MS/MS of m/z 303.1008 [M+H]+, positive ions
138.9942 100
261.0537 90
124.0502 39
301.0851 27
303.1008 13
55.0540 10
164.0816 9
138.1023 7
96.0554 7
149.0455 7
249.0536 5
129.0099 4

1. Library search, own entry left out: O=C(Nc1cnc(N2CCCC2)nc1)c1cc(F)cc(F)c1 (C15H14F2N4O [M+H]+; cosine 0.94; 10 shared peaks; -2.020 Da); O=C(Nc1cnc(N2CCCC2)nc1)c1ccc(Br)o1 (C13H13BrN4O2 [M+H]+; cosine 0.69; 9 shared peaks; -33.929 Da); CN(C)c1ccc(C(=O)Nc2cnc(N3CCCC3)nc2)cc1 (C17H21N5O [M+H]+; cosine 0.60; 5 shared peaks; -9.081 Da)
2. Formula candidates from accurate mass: C15H15ClN4O (+0.3 ppm), C12H24ClFOS2 (-2.0 ppm), C9H16F2N2O7 (+3.2 ppm); 26 CHNOPSFCl formulas within 5 ppm
3. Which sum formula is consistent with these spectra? C15H15ClN4O
4. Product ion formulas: 261.0537 C12H10ClN4O+; 138.9942 C7H4ClO+; 124.0502 C5H6N3O+
5. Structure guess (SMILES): O=C(Nc1cnc(N2CCCC2)nc1)c1cccc(Cl)c1
6. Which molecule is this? 3-CHLORO-N-[2-(PYRROLIDIN-1-YL)PYRIMIDIN-5-YL]BENZAMIDE
7. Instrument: Orbitrap ID-X
8. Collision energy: NCE 60%
